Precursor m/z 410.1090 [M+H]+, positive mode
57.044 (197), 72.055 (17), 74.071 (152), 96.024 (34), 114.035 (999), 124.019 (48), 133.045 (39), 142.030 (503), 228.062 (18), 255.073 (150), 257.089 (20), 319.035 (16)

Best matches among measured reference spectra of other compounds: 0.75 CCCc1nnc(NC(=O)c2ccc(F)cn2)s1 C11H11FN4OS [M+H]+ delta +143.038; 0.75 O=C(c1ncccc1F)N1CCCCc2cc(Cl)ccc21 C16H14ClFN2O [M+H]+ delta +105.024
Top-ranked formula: C17H17F2N5O3S
What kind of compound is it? Benzenoids > Benzene and substituted derivatives > Anilides
Q: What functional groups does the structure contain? amide, sulfonamide, guanidine, benzene ring, pyridine, aryl fluoride
Resolved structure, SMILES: CN1C(N)=NC(C)(c2cc(NC(=O)c3ccc(F)cn3)ccc2F)CS1(=O)=O
Putative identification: Verubecestat
MS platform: Orbitrap ID-X
Energy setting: NCE 60
